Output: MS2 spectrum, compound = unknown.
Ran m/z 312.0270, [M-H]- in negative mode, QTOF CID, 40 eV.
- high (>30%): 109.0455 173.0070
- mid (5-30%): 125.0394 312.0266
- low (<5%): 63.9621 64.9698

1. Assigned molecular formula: C14H13ClFNO2S
2. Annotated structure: S(=O)(=O)(NCc1ccccc1Cl)c1ccc(F)c(C)c1
